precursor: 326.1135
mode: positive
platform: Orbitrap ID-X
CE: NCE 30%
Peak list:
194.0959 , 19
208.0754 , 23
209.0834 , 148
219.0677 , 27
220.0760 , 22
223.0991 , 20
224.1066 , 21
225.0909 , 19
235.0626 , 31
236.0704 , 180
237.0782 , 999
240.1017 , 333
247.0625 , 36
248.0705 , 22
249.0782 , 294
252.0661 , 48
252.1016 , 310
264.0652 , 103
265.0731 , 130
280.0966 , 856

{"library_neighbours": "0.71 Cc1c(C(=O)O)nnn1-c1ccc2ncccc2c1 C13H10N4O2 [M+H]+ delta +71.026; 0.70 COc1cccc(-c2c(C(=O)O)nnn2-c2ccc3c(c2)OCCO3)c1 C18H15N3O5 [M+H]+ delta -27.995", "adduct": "[M+H]+", "formula": "C17H15N3O4", "precursor_ion": "C17H16N3O4+", "smiles": "COc1ccc(-n2nnc(C(=O)O)c2-c2ccccc2)cc1OC"}
